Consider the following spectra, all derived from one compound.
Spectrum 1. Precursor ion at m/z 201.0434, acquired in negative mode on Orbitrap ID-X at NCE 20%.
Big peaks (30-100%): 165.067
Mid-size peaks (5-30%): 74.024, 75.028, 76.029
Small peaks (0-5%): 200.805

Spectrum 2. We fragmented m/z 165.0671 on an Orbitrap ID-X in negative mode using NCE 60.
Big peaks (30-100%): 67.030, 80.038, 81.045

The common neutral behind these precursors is 166.0740 from 201.0434 as [M+Cl]-; 166.0744 from 165.0671 as [M-H]-.
Proposed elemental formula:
C8H10N2O2
Determine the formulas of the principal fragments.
from the [M+Cl]- precursor, 165.067 C8H9N2O2-
Proposed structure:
O=C(O)C1CCn2cncc2C1
